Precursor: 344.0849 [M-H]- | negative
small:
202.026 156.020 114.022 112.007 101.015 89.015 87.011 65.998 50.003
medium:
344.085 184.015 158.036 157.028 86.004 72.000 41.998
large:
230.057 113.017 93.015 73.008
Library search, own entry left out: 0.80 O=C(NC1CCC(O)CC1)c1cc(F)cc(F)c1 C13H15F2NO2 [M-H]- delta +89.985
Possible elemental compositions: C17H13F2N3O3 (-0.9 ppm), C12H22ClF2N3S2 (+2.9 ppm), C20H15N3OS (-4.1 ppm); 47 CHNOPSFCl formulas within 5 ppm
Chemical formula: C17H13F2N3O3
Fragment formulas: 230.057 C11H8N3O3-, 93.015 C6H2F-, 73.008 C6H-, 72.000 C6-, 41.998 CNO-
Telltale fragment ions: 41.998 = cyanate
What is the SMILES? CCOC(=O)c1cnn2ccc(NC(=O)c3c(F)cccc3F)cc12
Instrument: Orbitrap ID-X, MSn scans merged into one pseudo-MS2
Collision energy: merged NCE 20/30/40/60
